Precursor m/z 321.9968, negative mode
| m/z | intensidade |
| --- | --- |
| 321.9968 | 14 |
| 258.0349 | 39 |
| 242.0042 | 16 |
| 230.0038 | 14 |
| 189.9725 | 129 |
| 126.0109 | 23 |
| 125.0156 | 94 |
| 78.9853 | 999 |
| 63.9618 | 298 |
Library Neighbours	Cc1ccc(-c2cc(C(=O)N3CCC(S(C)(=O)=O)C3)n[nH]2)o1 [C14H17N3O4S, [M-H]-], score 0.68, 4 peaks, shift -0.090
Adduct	[M-H]-
Candidate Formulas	C9H10NO10P (-0.5 ppm), C11H14ClNO4S2 (-3.7 ppm), C13H8ClFN3O2P (+4.4 ppm); 41 CHNOPSFCl formulas within 5 ppm
Formula	C11H14ClNO4S2
Rdbe	5
Smiles	CC1(NS(=O)(=O)c2ccc(Cl)cc2)CCS(=O)(=O)C1
Instrument	Orbitrap ID-X
Collision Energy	NCE 45%
